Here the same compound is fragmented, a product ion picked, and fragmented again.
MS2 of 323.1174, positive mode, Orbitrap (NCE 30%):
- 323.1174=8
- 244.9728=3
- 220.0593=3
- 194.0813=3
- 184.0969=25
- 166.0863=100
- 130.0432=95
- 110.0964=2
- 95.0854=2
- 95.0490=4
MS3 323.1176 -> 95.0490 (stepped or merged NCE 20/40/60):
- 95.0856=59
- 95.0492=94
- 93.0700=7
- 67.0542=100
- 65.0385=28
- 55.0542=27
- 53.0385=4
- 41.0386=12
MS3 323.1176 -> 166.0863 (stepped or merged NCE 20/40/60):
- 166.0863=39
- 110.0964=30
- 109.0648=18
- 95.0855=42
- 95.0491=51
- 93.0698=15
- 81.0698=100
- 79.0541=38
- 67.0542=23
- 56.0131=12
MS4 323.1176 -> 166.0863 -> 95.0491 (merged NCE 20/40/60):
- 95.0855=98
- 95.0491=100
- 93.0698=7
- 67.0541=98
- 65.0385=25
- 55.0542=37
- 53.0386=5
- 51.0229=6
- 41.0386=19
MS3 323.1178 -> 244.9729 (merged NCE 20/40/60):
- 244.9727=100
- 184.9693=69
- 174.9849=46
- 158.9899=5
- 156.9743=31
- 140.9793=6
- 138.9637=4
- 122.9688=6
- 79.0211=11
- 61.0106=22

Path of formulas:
C14H19N4O3S+ -(C8H12N4O2S)-> C6H7O+
C14H19N4O3S+ -(C5H7N3OS)-> C9H12NO2+ -(C3H5NO)-> C6H7O+
Q: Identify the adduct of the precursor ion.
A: [M+H]+
Q: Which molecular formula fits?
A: C14H18N4O3S
Q: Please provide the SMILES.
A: CCc1nnc(NC(=O)CN2C(=O)C3CCCCC3C2=O)s1
